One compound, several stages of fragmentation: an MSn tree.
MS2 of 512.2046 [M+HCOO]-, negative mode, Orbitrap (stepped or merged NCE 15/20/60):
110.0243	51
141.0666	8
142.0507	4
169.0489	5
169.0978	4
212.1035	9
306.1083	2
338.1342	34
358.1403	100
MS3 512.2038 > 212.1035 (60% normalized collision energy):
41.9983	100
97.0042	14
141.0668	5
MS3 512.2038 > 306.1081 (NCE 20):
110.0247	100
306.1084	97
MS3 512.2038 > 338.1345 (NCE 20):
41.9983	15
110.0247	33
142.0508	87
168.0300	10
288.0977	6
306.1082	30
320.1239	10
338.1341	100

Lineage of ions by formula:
C23H31FN3O9- -(C14H17FO6)-> C9H14N3O3-
C23H31FN3O9- -(C9H15FO4)-> C14H16N3O5-
C23H31FN3O9- -(C8H11FO3)-> C15H20N3O6-
Neutral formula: C22H30FN3O7. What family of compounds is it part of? Organic acids and derivatives > Peptidomimetics > Hybrid peptides. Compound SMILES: COC(=O)CC(NC(=O)C(C)NC(=O)C(NC(=O)OCc1ccccc1)C(C)C)C(=O)CF.
